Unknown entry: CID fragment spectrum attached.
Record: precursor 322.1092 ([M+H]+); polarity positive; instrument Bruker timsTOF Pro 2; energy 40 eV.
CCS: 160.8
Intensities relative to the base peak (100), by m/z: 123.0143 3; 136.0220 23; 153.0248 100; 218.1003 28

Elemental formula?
C14H18F3NO2S
Report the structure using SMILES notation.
CCC1(O)CCN(c2ccccc2S(=O)C(F)(F)F)CC1
